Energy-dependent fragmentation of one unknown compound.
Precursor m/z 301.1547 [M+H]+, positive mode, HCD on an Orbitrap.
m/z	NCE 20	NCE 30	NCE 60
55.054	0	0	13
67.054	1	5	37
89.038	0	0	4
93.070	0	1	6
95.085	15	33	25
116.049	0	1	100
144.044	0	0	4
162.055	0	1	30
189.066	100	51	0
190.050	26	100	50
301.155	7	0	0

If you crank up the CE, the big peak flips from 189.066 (C10H9N2O2+) to 116.049 (C8H6N+).
Formula: C17H20N2O3
Smiles: O=C(NC1CCC(CO)CC1)c1coc(-c2ccccc2)n1
